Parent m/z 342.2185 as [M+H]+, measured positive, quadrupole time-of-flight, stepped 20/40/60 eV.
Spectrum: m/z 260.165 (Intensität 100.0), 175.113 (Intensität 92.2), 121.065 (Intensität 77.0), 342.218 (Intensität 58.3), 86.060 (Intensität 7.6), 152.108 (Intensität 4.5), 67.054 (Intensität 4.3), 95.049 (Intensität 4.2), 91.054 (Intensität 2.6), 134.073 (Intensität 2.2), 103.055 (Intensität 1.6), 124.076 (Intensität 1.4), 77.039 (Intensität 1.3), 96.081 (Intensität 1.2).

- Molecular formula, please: C20H27N3O2
- Structure, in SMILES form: COc1ccc(C2(C(=O)NCCCn3ccnc3C)CCCC2)cc1
- Known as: 1-(4-methoxyphenyl)-N-[3-(2-methyl-1H-imidazol-1-yl)propyl]cyclopentane-1-carboxamide
